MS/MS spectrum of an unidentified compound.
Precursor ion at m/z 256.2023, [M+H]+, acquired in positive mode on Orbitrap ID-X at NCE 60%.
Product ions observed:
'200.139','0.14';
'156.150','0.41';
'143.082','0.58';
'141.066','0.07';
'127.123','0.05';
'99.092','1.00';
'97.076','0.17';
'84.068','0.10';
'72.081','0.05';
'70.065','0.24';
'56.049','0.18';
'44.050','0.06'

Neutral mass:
255.1947
Ion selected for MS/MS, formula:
C13H26N3O2+
Peak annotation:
200.139 C9H18N3O2+, 156.150 C8H18N3+, 143.082 C6H11N2O2+, 99.092 C5H11N2+, 97.076 C5H9N2+, 84.068 C4H8N2+, 70.065 C4H8N+, 56.049 C3H6N+
Peak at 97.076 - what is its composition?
C5H9N2+
Detected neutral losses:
C4H8 (butene) to 200.139; C5H8O2 (C5H8O2 (Boc group as isobutene + CO2)) to 156.150
What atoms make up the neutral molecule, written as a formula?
C13H25N3O2
What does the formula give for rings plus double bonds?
3
Groups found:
secondary amine; tertiary amine; carbamate; piperazine
Structure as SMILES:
CC(C)(C)OC(=O)N1CCN(CC2CNC2)CC1
